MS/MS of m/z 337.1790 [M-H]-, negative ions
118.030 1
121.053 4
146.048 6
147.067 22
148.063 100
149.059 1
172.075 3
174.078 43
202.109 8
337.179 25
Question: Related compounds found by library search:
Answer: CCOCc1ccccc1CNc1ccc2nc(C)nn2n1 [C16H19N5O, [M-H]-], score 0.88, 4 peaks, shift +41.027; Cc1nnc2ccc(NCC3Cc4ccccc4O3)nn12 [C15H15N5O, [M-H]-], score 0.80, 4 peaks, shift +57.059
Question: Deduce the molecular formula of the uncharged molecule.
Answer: C18H22N6O
Question: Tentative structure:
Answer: COc1cccc(N2CCC(Nc3ncnc4c3cnn4C)CC2)c1
Question: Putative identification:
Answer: 1-(3-methoxyphenyl)-N-{1-methyl-1H-pyrazolo[3,4-d]pyrimidin-4-yl}piperidin-4-amine
Question: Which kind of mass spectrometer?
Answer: Bruker timsTOF Pro 2
Question: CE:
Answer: 40 eV
Question: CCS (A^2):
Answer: 191.7
